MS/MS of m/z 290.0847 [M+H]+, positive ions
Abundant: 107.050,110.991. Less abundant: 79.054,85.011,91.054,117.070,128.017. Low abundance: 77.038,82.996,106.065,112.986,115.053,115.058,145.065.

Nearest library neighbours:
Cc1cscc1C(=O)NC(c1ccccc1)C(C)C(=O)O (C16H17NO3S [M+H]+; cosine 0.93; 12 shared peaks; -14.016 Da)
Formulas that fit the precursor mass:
C15H15NO3S (+0.6 ppm), C9H21Cl2N3OS (-2.8 ppm), C8H18ClFN3O3P (+5.5 ppm); 39 CHNOPSFCl formulas within 10 ppm
Assigned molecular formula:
C15H15NO3S
Peak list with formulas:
128.017 C5H6NOS+, 110.991 C5H3OS+, 79.054 C6H7+
Diagnostic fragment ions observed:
91.054 = benzyl/tropylium
Give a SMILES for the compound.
CC(C(=O)O)C(NC(=O)c1cccs1)c1ccccc1
Instrument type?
Bruker timsTOF Pro 2
Which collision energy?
40 eV
CCS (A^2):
162.1
